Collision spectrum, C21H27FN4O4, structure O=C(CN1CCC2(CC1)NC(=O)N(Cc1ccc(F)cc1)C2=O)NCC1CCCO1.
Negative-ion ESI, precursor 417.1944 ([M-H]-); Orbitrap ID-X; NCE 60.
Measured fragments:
<5%: 219.0563 232.0642 290.1299
5-30%: 58.0292 73.0401 81.0451 139.0868 142.0864 157.0973 169.0972 223.1442 229.0770 231.0926 260.0831 288.1142
>30%: 41.9980
